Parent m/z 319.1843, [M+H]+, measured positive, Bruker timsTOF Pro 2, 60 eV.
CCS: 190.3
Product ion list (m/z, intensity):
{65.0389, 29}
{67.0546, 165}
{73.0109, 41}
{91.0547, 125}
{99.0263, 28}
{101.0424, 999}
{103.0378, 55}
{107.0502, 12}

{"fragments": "101.0424 C5H9S+; 91.0547 C7H7+; 73.0109 C3H5S+; 67.0546 C5H7+", "diagnostic_ions": "91.0547 = benzyl/tropylium", "formula": "C18H26N2OS", "smiles": "O=C(c1ccc(CNC2CCCSC2)cc1)N1CCCCC1"}
